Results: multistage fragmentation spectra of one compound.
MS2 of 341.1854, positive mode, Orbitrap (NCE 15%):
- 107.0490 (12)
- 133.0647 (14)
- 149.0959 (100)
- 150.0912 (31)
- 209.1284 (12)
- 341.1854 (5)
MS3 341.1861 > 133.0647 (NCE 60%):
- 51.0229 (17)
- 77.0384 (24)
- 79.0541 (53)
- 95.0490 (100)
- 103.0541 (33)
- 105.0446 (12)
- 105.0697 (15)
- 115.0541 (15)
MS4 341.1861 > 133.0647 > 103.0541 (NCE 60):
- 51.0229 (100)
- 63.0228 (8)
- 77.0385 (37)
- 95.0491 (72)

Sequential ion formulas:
C20H25N2O3+ -(C11H16N2O2)-> C9H9O+ -(CH2O)-> C8H7+
{"adduct": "[M+H]+", "formula": "C20H24N2O3", "smiles": "CC(C)Oc1ccccc1CNC(=O)NC1c2ccccc2CC1O"}
